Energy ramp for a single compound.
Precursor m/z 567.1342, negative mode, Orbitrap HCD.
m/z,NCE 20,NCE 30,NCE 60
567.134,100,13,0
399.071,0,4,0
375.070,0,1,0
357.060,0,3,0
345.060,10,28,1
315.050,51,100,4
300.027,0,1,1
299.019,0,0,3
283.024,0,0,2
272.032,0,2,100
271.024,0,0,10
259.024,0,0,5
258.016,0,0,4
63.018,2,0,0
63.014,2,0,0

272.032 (C14H8O6-) becomes the base peak at high energy, while 567.134 (C25H27O15-) holds that role at low energy.
ADDUCT	[M-H]-
FRAGMENTS	345.060 C17H13O8-; 315.050 C16H11O7-; 272.032 C14H8O6-; 271.024 C14H7O6-
FORMULA	C25H28O15
SMILES	COc1cc2c(=O)c3c(O)c(C4OC(COC5OCC(O)(CO)C5O)C(O)C(O)C4O)c(O)cc3oc2cc1O
NAME	Polygalaxanthone III
